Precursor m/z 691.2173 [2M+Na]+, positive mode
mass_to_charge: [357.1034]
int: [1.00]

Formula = C17H16F2N2O3
Instrument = Bruker timsTOF Pro 2
Collision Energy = stepped 20/40/60 eV
Ccs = 250.3
